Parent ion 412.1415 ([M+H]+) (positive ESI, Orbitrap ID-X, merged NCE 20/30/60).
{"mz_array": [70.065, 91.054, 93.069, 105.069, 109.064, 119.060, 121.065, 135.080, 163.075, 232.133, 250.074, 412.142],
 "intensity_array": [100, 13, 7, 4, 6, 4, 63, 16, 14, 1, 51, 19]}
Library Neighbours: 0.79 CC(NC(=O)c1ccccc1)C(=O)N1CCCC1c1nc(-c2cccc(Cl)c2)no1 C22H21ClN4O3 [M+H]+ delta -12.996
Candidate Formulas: C12H28ClF2N5O2S2 (+0.3 ppm), C11H28F2N5O3PS2 (+0.7 ppm), C22H22ClN3O3 (-1.8 ppm), C16H25F3N3O2PS (-3.6 ppm); 78 CHNOPSFCl formulas within 5 ppm
Formula: C22H22ClN3O3
Fragments: 250.074 C12H13ClN3O+, 163.075 C10H11O2+, 135.080 C9H11O+, 121.065 C8H9O+, 70.065 C4H8N+
Smiles: c1(OC)ccccc1CCC(=O)N1CCCC1c1nc(-c2cccc(Cl)c2)no1
Name: 1-{2-[3-(3-CHLOROPHENYL)-1,2,4-OXADIAZOL-5-YL]PYRROLIDIN-1-YL}-3-(2-METHOXYPHENYL)PROPAN-1-ONE
